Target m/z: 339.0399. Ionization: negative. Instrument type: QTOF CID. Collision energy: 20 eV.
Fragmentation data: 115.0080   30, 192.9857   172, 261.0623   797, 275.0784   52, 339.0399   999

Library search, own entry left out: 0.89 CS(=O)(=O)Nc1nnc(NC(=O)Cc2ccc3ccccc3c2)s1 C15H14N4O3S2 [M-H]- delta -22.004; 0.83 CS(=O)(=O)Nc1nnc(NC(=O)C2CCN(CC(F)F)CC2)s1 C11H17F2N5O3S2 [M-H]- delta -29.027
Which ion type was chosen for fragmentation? [M-H]-
Molecular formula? C10H14F2N4O3S2
Index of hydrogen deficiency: 5
Suggested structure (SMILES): n1nc(NS(C)(=O)=O)sc1NC(=O)C1CCCC(F)(F)C1
